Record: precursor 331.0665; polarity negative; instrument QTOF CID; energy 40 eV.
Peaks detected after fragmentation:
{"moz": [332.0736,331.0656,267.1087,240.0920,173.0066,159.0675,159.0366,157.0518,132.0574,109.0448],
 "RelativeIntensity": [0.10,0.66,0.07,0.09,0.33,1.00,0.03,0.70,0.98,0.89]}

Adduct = [M-H]-
Fragments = 159.0675 C8H7N4-, 157.0518 C8H5N4-
Formula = C15H13FN4O2S
Smiles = Fc1cc(S(=O)(=O)Nc2cccnc2-n2cccn2)ccc1C
